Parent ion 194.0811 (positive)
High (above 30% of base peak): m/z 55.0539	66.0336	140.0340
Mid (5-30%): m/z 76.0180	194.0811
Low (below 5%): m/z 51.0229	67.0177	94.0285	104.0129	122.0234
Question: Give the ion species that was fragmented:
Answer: [M+H]+
Question: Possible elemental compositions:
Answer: C10H11NO3 (-0.4 ppm), C8H13F2NS (+0.8 ppm), C5H12ClN5O (+4.1 ppm)
Question: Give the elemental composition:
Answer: C10H11NO3
Question: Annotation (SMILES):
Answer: O=C(O)c1ccnc(OC2CCC2)c1
Question: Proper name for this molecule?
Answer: 2-cyclobutoxypyridine-4-carboxylic acid
Question: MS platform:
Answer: Orbitrap ID-X, MSn scans merged into one pseudo-MS2
Question: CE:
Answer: NCE 15/20/40/60 merged
